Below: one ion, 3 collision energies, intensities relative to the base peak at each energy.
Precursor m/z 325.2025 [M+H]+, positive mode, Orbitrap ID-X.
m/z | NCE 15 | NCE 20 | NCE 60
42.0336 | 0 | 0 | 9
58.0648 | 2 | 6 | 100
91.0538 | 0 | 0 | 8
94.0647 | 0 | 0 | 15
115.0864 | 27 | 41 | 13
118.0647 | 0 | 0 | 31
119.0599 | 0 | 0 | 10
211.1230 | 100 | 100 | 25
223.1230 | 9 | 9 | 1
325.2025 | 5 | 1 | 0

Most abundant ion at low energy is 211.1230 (C14H15N2+); at high energy it is 58.0648 (C3H8N+).
Question: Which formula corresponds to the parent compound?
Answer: C19H24N4O
Question: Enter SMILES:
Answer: CCNC(=O)CN1CC=C(c2cnn(-c3ccc(C)cc3)c2)CC1
